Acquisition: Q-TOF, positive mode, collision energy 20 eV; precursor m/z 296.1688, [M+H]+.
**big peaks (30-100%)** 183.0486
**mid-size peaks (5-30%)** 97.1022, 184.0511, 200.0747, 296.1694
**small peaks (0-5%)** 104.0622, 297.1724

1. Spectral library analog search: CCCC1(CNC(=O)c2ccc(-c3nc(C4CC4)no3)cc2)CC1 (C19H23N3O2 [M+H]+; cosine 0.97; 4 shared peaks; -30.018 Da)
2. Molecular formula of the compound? C16H25NO2S
3. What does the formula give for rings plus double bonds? 5
4. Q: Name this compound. (1-cyclobutylpropyl)({[3-(methanesulfonylmethyl)phenyl]methyl})amine
5. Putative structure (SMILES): CCC(NCc1cccc(CS(C)(=O)=O)c1)C1CCC1
